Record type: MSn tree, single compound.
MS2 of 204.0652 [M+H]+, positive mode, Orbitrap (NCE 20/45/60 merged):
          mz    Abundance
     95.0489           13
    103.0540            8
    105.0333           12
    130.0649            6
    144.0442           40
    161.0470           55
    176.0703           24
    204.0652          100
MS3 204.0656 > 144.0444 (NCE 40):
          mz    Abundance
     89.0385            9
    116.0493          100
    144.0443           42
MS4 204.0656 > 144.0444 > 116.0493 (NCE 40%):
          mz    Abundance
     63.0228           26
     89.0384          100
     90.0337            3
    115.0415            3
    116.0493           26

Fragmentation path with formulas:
C11H10NO3+ -(C2H4O2)-> C9H6NO+ -(CO)-> C8H6N+
Q: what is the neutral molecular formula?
C11H9NO3
Compound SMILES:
c1(-c2cc(CC(=O)O)no2)ccccc1
